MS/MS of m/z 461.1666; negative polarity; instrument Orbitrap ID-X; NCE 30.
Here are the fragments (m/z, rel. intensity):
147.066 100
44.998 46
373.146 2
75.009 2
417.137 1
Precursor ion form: [M+HCOO]-. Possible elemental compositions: C19H19F3N8 (-0.2 ppm), C19H28O10 (+0.4 ppm), C15H31Cl2FN6S (-1.9 ppm), C12H26ClFN8O5 (-3.5 ppm); 72 CHNOPSFCl formulas within 5 ppm. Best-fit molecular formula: C19H28O10. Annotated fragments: 147.066 C6H11O4-, 44.998 CHO2-. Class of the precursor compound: Organic oxygen compounds > Organooxygen compounds > Carbohydrates and carbohydrate conjugates. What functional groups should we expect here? ester, alcohol, glycoside, benzene ring. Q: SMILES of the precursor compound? CCC(C)(O)C(O)C(=O)OCc1ccc(OC2OC(CO)C(O)C(O)C2O)cc1.
